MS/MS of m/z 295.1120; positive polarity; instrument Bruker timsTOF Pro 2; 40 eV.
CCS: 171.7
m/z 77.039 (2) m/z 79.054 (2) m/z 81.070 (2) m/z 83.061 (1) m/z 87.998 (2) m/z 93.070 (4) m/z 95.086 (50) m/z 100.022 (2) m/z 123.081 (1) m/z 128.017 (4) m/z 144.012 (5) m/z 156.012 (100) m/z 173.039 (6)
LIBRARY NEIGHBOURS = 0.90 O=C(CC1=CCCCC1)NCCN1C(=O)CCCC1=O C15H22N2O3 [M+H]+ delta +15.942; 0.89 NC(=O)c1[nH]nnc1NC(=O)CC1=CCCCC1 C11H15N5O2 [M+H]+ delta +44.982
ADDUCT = [M+H]+
FORMULA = C14H18N2O3S
FRAGMENTS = 156.012 C6H6NO2S+, 144.012 C5H6NO2S+, 95.086 C7H11+
GROUPS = carboxylic acid; amide; thiazole
SMILES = c1(C)nc(CNC(=O)CC2=CCCCC2)sc1C(=O)O
